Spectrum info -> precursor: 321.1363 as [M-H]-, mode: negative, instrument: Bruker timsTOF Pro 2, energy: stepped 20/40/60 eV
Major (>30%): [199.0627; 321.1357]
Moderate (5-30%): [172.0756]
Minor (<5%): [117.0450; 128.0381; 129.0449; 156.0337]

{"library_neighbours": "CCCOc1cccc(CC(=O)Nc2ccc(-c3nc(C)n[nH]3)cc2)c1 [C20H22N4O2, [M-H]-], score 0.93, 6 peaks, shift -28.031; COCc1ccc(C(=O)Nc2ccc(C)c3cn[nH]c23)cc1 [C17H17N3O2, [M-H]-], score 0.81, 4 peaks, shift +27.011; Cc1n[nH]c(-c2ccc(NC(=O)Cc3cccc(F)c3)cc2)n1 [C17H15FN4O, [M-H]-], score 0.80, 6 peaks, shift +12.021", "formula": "C18H18N4O2", "name": "2-methoxy-N-[4-(3-methyl-1H-1,2,4-triazol-5-yl)phenyl]-2-phenylacetamide", "smiles": "COC(C(=O)Nc1ccc(-c2nc(C)n[nH]2)cc1)c1ccccc1"}
